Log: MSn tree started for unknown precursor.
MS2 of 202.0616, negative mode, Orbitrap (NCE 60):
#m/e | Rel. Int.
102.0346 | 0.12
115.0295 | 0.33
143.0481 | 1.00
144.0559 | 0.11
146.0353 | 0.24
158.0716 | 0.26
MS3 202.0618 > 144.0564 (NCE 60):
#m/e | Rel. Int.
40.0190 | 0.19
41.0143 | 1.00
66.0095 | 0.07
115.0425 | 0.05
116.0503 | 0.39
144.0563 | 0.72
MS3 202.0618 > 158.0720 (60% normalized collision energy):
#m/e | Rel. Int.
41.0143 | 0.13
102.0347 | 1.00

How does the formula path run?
C10H8N3O2- -(C2H2O2)-> C8H6N3-
C10H8N3O2- -(CO2)-> C9H8N3-
{"adduct": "[M-H]-", "formula": "C10H9N3O2", "smiles": "Cn1ncnc1-c1ccc(C(=O)O)cc1", "name": "4-(1-methyl-1H-1,2,4-triazol-5-yl)benzoic acid"}
